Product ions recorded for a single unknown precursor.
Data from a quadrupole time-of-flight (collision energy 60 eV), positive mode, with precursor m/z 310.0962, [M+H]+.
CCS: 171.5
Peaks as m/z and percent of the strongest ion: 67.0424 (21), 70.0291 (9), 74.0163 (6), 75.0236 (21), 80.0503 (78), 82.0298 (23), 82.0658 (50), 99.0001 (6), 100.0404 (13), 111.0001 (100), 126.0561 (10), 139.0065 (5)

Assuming [M+H]+, what neutral mass results? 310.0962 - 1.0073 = 309.0889 Da.
Mass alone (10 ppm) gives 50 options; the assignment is C14H16ClN3O3, error +2.9 ppm, RDBE 8.
Explained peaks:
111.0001 C6H4Cl+, loss of C8H13N3O3
82.0658 C5H8N+, loss of C9H9ClN2O3
80.0503 C5H6N+, loss of C9H11ClN2O3
75.0236 C6H3+, loss of C8H14ClN3O3
74.0163 C6H2+, loss of C8H15ClN3O3
70.0291 C3H4NO+, loss of C11H13ClN2O2
67.0424 C4H5N+, loss of C10H12ClN2O3
Assigned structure COC1CC(CO)N(c2nc(-c3cccc(Cl)c3)no2)C1; molecular formula C14H16ClN3O3.
